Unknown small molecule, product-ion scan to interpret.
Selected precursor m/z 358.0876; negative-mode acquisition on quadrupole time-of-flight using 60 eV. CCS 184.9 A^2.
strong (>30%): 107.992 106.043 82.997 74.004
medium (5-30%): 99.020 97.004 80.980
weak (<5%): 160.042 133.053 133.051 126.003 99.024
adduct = [M-H]-
formula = C17H17N3O4S
rdbe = 11
smiles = COc1ccc(CCNC(=O)Cn2nc(-c3cccs3)oc2=O)cc1
name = N-[2-(4-methoxyphenyl)ethyl]-2-[2-oxo-5-(thiophen-2-yl)-2,3-dihydro-1,3,4-oxadiazol-3-yl]acetamide
